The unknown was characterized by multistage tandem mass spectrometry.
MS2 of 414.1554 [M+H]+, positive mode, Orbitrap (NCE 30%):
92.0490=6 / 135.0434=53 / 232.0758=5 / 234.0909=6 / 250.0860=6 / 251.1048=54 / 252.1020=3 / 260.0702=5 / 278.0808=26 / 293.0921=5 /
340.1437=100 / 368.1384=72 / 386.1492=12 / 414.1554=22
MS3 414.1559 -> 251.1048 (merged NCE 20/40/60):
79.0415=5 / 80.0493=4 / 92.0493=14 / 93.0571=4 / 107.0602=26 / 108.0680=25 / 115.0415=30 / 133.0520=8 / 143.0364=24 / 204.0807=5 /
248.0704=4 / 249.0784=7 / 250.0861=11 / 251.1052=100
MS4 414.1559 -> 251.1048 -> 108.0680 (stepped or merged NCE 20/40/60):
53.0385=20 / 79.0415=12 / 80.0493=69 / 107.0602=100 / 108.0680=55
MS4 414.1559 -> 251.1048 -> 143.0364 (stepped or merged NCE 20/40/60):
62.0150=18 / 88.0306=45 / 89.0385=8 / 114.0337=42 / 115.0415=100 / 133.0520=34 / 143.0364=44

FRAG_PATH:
C23H20N5O3+ -(C8H7N2O2)-> C15H13N3O+ -(C9H5NO)-> C6H8N2+
Elemental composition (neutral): C23H19N5O3
Structure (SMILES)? O=C(O)c1ccc(Cn2cc(-c3ccc(C(=O)NCc4cccnc4)cc3)nn2)cc1
Can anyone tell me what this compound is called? 4-((4-(4-((Pyridin-3-ylmethyl)carbamoyl)phenyl)-1H-1,2,3-triazol-1-yl)methyl)benzoic acid
